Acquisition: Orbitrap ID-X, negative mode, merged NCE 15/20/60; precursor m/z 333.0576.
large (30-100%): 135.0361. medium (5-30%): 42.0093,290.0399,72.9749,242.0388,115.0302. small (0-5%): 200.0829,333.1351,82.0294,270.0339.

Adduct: [M-H]-
Formula: C13H11FN6O2S
Smiles: Cc1cc(NC(=O)CSc2nnnn2-c2ccccc2F)no1
